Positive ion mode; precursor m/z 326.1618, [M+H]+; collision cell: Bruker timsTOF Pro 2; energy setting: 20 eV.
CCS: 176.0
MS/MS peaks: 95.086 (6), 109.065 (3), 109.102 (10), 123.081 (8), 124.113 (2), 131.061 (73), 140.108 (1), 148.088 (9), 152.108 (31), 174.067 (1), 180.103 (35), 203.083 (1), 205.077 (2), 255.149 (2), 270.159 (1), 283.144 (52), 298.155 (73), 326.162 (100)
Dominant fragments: 180.103 C10H14NO2+, 152.108 C9H14NO+, 109.102 C8H13+
Interpret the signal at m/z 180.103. C10H14NO2+
From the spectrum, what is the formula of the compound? C17H19N5O2
Degree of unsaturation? 11
Known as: 2-[(1-phenyl-1H-1,2,3,4-tetrazol-5-yl)methyl]-2-azaspiro[4.5]decane-1,3-dione
Connectivity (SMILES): O=C1CC2(CCCCC2)C(=O)N1Cc1nnnn1-c1ccccc1
